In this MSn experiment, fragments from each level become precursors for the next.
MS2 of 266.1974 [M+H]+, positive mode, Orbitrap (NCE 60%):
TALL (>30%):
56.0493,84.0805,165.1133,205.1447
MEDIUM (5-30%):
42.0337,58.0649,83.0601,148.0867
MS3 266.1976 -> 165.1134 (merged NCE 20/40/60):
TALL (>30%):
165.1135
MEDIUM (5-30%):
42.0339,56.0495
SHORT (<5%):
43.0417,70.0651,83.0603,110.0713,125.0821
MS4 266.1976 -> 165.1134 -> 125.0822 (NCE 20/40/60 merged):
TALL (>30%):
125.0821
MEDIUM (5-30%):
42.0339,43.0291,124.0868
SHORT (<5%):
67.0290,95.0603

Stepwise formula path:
C13H24N5O+ -(C5H11NO)-> C8H13N4+ -(C3H4)-> C5H9N4+
Q: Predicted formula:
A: C13H23N5O
Q: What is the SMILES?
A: n1nc(N2CC(C)N(CCO)C(C)C2)nc(C)c1C
